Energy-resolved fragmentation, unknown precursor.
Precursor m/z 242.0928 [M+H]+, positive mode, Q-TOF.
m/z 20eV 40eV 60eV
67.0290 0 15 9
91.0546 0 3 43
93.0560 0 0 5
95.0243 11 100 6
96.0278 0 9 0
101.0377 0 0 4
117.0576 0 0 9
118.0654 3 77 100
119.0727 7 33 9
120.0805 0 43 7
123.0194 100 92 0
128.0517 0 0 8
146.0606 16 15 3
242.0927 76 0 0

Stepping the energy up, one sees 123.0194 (C5H3N2O2+) lose its lead to 118.0654 (C8H8N+).
Q: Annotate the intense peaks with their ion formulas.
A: 146.0606 C9H8NO+, 123.0194 C5H3N2O2+, 120.0805 C8H10N+, 118.0654 C8H8N+, 95.0243 C4H3N2O+, 91.0546 C7H7+, 67.0290 C3H3N2+
Q: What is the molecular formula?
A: C13H11N3O2
Q: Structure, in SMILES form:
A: C1CN(C(=O)c2ccc(=O)[nH]n2)c2ccccc21
Q: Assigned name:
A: 6-(2,3-dihydro-1H-indole-1-carbonyl)-2,3-dihydropyridazin-3-one
